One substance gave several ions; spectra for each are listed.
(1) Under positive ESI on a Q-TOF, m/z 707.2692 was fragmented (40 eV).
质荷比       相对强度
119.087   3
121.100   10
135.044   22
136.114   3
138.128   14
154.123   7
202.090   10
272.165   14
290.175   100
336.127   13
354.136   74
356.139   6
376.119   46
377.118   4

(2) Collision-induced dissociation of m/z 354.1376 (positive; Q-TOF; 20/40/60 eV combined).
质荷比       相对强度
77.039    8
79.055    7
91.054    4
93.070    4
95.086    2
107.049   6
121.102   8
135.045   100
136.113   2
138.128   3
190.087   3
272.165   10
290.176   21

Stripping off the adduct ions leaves 353.1310 from 707.2692 as [2M+H]+, 353.1303 from 354.1376 as [M+H]+.
Predicted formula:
C17H23NO5S
Interpreted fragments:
from the [2M+H]+ precursor, 354.136 C17H24NO5S+; 336.127 C17H22NO4S+; 138.128 C9H16N+; 135.044 C8H7O2+; 121.100 C9H13+
What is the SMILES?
C1CCC2(C1)CCC(CNS(=O)(=O)Cc1cccc(C(=O)O)c1)O2
